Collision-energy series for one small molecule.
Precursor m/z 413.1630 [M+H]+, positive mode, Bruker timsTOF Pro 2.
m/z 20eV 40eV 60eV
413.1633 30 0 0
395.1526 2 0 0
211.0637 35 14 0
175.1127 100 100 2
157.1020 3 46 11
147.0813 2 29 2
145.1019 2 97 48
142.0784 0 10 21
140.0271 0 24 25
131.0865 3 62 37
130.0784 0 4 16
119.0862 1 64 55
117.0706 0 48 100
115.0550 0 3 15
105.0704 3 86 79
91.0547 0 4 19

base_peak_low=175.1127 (C12H15O+); base_peak_high=117.0706 (C9H9+)
What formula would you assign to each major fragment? 211.0637 C10H12ClN2O+, 175.1127 C12H15O+, 157.1020 C12H13+, 147.0813 C10H11O+, 145.1019 C11H13+, 142.0784 C11H10+, 140.0271 C7H7ClN+, 131.0865 C10H11+
Anyone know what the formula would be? C23H25ClN2O3
State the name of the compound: N-[1-(3-chlorophenyl)-2-oxopyrrolidin-3-yl]-4-(4-methylphenyl)oxane-4-carboxamide
Top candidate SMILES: Cc1ccc(C2(C(=O)NC3CCN(c4cccc(Cl)c4)C3=O)CCOCC2)cc1
